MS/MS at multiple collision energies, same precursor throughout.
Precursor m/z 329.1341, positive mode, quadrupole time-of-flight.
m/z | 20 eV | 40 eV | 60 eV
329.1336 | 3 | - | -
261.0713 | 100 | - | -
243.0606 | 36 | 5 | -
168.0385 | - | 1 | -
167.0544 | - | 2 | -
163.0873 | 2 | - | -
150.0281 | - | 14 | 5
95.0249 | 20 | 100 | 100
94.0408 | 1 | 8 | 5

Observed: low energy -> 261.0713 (C8H8F3N6O+) base peak; high energy -> 95.0249 (C4H3N2O+) base peak.
Adduct	[M+H]+
Formula	C13H15F3N6O
Smiles	O=C(NCc1nc(C(F)(F)F)n[nH]1)c1ccnn1C1CCCC1
